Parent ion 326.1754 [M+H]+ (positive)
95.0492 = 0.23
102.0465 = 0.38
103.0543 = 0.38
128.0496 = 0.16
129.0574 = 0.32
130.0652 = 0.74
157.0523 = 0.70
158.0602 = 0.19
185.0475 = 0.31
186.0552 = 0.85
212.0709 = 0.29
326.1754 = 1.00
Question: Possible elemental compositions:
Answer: C20H23NO3 (+1.0 ppm), C13H29ClN3O2P (-1.4 ppm), C15H24ClN5O (+3.6 ppm); 14 CHNOPSFCl formulas within 5 ppm
Question: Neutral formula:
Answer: C20H23NO3
Question: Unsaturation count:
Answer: 10
Question: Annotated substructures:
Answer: ketone; methoxy; benzene ring; pyridine
Question: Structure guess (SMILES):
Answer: COC1CCC(C(=O)c2ccc3nc4c(cc3c2)CCCO4)CC1
Question: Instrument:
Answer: Orbitrap ID-X, MSn scans merged into one pseudo-MS2
Question: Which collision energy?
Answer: merged NCE 20/40/60
